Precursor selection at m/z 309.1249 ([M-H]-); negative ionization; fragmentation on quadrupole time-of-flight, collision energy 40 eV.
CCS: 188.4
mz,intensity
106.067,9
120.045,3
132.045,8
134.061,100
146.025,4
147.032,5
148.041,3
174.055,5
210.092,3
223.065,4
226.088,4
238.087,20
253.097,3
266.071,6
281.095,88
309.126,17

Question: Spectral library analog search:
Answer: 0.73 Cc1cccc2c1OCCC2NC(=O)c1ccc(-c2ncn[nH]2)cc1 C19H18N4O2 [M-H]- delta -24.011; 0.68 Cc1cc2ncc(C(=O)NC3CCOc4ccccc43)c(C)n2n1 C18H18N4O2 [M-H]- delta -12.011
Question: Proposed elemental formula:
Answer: C18H18N2O3
Question: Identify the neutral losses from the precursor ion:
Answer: C2H4 (ethylene) to 281.095
Question: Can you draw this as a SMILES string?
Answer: O=C(Nc1ccc2c(c1)CCCO2)c1cc(C2CC2)[nH]c(=O)c1
Question: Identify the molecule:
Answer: 6-cyclopropyl-N-(3,4-dihydro-2H-1-benzopyran-6-yl)-2-oxo-1,2-dihydropyridine-4-carboxamide
